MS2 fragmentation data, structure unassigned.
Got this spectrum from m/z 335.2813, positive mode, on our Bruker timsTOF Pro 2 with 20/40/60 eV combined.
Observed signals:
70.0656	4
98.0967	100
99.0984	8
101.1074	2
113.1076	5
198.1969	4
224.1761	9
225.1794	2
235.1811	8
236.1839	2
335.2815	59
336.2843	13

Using [M+H]+, the arithmetic 335.2813 - 1.0073 gives 334.2740 Da for M.
Considering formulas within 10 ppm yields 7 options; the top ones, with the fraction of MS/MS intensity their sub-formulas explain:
C16H35FN4O2 -1.1 ppm, 73%
C19H34N4O +2.3 ppm, 84%
C12H31FN10 +6.9 ppm, 73%
On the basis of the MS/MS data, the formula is C19H34N4O (+2.3 ppm; 5 rings and double bonds).
Diagnostic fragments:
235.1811 C14H23N2O+, loss of C5H12N2
224.1761 C12H22N3O+, loss of C7H13N
198.1969 C11H24N3+, loss of C8H11NO
113.1076 C6H13N2+, loss of C13H22N2O
98.0967 C6H12N+, loss of C13H23N3O
70.0656 C4H8N+, loss of C15H27N3O
Thus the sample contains N-[(cyclohex-3-en-1-yl)methyl]-4-[(4-methylpiperazin-1-yl)methyl]piperidine-1-carboxamide (C19H34N4O), drawn as CN1CCN(CC2CCN(C(=O)NCC3CC=CCC3)CC2)CC1.
